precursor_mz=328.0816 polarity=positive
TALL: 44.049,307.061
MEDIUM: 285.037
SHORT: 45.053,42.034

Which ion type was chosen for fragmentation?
[M]+
What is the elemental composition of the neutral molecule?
C16H16N4S2
MS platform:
Orbitrap ID-X
Collision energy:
NCE 20%
